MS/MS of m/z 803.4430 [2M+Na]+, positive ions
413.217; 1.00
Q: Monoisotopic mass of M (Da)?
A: 390.2267
Q: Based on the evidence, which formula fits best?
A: C20H30N4O4
Q: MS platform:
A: Bruker timsTOF Pro 2
Q: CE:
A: 40 eV
Q: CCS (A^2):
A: 288.1
